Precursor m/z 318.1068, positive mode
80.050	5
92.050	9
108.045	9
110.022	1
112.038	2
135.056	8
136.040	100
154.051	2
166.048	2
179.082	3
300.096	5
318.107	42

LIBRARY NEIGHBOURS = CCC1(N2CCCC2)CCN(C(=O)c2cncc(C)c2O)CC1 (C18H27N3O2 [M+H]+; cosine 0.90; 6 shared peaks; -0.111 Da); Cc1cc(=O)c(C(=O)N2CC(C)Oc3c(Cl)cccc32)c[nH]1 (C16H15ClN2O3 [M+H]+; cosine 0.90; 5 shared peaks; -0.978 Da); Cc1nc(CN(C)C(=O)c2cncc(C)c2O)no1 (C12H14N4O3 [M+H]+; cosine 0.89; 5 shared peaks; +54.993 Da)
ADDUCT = [M+H]+
NEUTRAL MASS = 317.0987
FORMULA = C13H14F3N3O3
NEUTRAL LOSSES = H2O (water) to 300.096
SMILES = Cc1cncc(C(=O)NC2CCN(CC(F)(F)F)C2=O)c1O
INSTRUMENT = Bruker timsTOF Pro 2
COLLISION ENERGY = 20/40/60 eV combined
CCS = 167.9
